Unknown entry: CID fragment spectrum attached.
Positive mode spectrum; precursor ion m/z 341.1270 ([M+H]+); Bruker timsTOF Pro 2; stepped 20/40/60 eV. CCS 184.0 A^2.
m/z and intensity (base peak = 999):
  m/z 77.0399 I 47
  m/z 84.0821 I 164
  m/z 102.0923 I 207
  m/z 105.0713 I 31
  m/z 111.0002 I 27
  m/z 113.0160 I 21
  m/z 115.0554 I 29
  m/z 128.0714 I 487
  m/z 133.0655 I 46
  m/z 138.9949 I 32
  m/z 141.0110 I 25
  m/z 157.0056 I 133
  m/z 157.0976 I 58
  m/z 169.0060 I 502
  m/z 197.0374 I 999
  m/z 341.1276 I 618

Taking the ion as [M+H]+, the neutral mass is 341.1270 - 1.0073 = 340.1197 Da.
formula_candidates=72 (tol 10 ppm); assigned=C16H21ClN2O4; error=+2.2 ppm; rdbe=7
Formulas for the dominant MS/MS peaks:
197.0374 C10H10ClO2+, loss of C6H12N2O2
169.0060 C8H6ClO2+, loss of C8H16N2O2
157.0976 C7H13N2O2+, loss of C9H9ClO2
157.0056 C7H6ClO2+, loss of C9H16N2O2
128.0714 C6H10NO2+, loss of C10H12ClNO2
102.0923 C5H12NO+, loss of C11H10ClNO3
84.0821 C5H10N+, loss of C11H12ClNO4; tetrahydropyridinium (piperidine type)
Assign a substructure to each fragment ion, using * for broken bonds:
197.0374 *Cc1cc(Cl)c2c(c1)OCCCO2
157.0976 *CNC(=O)N1CCC(O)CC1
128.0714 *C(=O)N1CCC(O)CC1
102.0923 *N1CCC(O)CC1
Matched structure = N-[(9-chloro-3,4-dihydro-2H-1,5-benzodioxepin-7-yl)methyl]-4-hydroxypiperidine-1-carboxamide, C16H21ClN2O4, O=C(NCc1cc(Cl)c2c(c1)OCCCO2)N1CCC(O)CC1
